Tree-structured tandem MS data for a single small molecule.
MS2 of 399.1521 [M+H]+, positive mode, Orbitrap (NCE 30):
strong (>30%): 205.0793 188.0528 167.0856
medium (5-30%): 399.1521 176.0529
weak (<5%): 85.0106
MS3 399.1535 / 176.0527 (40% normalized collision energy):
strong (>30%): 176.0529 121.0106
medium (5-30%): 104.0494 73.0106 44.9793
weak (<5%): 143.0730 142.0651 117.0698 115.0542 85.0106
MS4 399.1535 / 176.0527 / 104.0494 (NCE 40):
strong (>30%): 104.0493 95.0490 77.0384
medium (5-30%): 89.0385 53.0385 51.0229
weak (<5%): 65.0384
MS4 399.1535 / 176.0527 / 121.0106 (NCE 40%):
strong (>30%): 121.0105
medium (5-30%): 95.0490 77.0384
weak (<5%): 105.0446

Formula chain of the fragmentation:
C25H23N2OS+, minus C15H13NO gives C10H10NS+, minus C3H4S gives C7H6N+
C25H23N2OS+, minus C15H13NO gives C10H10NS+, minus C3H5N gives C7H5S+
FORMULA	C25H22N2OS
SMILES	O=C(NCCc1csc(-c2ccccc2)n1)C(c1ccccc1)c1ccccc1
